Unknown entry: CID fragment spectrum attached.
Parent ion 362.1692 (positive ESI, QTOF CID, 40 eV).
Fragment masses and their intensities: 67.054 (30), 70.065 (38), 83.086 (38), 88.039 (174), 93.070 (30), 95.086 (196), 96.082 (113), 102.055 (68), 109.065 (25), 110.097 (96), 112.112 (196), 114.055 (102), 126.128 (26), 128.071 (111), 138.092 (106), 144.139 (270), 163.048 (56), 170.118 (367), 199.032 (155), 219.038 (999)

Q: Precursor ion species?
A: [M+H]+
Q: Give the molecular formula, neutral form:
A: C16H22F3N3O3
Q: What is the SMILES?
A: COCC1(C)CCN(C(=O)Nc2cccn(CC(F)(F)F)c2=O)CC1
